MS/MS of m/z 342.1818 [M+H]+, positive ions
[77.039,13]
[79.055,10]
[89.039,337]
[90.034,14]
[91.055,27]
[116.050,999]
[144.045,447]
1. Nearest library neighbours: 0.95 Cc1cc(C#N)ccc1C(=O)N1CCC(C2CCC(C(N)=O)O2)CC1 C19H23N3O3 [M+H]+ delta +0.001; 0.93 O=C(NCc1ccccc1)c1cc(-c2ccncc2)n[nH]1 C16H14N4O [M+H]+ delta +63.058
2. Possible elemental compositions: C11H25ClFN7O2 (+0.9 ppm), C19H23N3O3 (+1.7 ppm), C17H28NO4P (-3.1 ppm), C15H27F3NO2P (+4.0 ppm); 40 CHNOPSFCl formulas within 10 ppm
3. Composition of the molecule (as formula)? C19H23N3O3
4. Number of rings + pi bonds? 10
5. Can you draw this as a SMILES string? Cc1c(C#N)cccc1C(=O)N1CCC(C2CCC(C(N)=O)O2)CC1
6. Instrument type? Bruker timsTOF Pro 2
7. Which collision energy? 60 eV
8. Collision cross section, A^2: 179.5
